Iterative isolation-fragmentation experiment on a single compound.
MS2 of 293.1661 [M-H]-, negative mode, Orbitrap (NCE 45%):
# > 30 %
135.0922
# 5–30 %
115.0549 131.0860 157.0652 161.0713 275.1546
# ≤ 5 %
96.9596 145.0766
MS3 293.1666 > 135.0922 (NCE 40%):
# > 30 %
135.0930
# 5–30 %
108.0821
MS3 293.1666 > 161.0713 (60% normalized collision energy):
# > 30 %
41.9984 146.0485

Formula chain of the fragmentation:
C19H21N2O- -(C11H10O)-> C8H11N2-
C19H21N2O- -(C10H12)-> C9H9N2O-
{"formula": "C19H22N2O", "smiles": "c1(C)ccccc1C1CC1C(=O)Nc1c(C)cc(C)nc1C", "name": "rac-(1R,2R)-2-(2-methylphenyl)-N-(2,4,6-trimethylpyridin-3-yl)cyclopropane-1-carboxamide"}
